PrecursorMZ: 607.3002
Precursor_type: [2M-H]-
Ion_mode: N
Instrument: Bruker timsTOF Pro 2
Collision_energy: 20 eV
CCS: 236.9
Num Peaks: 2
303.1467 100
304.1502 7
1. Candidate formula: C15H20N4O3
2. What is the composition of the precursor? C30H39N8O6-
